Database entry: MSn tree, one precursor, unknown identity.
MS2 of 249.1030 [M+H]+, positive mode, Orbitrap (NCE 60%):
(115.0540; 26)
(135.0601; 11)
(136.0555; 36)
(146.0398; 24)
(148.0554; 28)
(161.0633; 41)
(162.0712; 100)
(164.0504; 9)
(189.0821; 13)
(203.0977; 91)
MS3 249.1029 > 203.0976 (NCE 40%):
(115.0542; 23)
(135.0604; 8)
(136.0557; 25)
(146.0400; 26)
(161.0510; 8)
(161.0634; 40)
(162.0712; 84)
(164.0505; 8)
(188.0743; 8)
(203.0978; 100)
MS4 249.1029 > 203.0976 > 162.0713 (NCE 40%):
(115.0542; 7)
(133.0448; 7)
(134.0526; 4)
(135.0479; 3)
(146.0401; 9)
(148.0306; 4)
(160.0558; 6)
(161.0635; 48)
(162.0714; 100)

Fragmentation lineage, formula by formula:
C13H14FN2O2+ -(CH2O2)-> C12H12FN2+ -(C2H3N)-> C10H9FN+
formula: C13H13FN2O2
smiles: Cc1nn(-c2ccc(F)cc2)c(C)c1CC(=O)O
